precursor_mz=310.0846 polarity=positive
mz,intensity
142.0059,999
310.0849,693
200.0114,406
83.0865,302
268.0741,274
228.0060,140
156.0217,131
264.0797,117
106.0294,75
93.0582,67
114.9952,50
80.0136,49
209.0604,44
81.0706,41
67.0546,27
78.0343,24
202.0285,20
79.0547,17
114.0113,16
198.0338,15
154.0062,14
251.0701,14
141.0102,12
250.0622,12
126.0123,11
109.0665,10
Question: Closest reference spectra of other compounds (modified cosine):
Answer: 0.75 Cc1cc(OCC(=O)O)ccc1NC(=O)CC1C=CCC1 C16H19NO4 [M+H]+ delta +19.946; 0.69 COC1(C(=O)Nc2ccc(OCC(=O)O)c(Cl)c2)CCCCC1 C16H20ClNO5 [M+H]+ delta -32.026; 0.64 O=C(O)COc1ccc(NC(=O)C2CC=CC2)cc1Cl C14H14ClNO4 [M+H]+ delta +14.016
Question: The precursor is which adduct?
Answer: [M+H]+
Question: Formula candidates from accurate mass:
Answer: C9H19F3NO3PS (-0.7 ppm), C15H16ClNO4 (+1.7 ppm), C12H18F2NO2PS (+3.0 ppm), C10H16ClF4NO3 (+6.0 ppm), C16H14F3NS (-8.4 ppm); 56 CHNOPSFCl formulas within 10 ppm
Question: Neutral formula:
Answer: C15H16ClNO4
Question: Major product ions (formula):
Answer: 268.0741 C13H15ClNO3+; 264.0797 C14H15ClNO2+; 228.0060 C9H7ClNO4+; 200.0114 C8H7ClNO3+; 156.0217 C7H7ClNO+; 142.0059 C6H5ClNO+; 106.0294 C6H4NO+; 83.0865 C6H11+
Question: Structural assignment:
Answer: O=C(O)COc1ccc(NC(=O)CC2C=CCC2)cc1Cl
Question: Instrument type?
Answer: Bruker timsTOF Pro 2
Question: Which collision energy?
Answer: 20/40/60 eV combined
Question: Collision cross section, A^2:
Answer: 175.7
